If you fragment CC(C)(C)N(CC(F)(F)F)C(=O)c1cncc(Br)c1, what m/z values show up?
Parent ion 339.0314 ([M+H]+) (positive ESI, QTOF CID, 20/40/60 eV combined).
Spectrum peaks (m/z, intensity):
78.0344	39
79.0420	64
155.9447	107
156.9524	101
157.9600	136
183.9398	33
185.9552	51
196.9713	42
212.9658	25
262.9628	97
282.9693	999
339.0320	297
